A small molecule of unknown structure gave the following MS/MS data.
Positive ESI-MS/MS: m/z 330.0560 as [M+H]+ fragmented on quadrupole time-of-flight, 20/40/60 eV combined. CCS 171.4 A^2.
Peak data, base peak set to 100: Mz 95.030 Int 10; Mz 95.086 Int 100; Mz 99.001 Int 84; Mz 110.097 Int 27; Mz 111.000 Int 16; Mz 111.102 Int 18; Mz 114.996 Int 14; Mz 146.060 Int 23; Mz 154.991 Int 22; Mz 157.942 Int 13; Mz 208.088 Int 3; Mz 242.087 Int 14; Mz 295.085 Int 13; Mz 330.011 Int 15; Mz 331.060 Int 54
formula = C14H16ClNO4S
smiles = O=C(O)c1ccc(S(=O)(=O)NC2CCCC3CC32)c(Cl)c1
